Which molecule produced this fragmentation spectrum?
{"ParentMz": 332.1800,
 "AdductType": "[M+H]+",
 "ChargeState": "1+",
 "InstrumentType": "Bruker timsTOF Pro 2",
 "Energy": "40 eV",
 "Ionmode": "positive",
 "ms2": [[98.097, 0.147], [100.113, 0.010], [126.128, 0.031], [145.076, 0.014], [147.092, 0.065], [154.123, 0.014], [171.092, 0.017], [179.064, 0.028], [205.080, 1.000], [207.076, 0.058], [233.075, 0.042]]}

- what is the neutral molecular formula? C18H25N3OS
- Translate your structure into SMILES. Cc1nc(SC(C)C(=O)N2CCCCCC2)c(C#N)c(C)c1C
